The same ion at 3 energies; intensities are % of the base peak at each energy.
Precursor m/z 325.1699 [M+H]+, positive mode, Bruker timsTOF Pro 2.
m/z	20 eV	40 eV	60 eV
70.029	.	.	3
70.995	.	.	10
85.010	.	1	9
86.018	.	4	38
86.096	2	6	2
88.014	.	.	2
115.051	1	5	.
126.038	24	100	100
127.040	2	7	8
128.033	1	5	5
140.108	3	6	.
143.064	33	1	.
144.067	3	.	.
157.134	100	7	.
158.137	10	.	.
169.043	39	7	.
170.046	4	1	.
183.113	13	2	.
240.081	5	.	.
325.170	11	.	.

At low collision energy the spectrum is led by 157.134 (C8H17N2O+); at high energy, 126.038 (C6H8NS+) takes over.
{"fragments": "183.113 C9H15N2O2+; 169.043 C7H9N2OS+; 157.134 C8H17N2O+; 143.064 C6H11N2S+; 126.038 C6H8NS+", "formula": "C15H24N4O2S", "smiles": "Cc1nc(CNC(=O)NCCC(=O)NC2CCCC2)sc1C"}
